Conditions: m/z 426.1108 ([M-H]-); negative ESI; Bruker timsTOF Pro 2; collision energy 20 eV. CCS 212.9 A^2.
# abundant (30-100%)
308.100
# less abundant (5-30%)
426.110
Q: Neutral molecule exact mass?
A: 427.1177
Q: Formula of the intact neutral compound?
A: C19H20F3N3O3S
Q: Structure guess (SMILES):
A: Cc1cc(NC(=O)C2CC2c2ccc(C(F)(F)F)cc2)n(C2CCS(=O)(=O)C2)n1
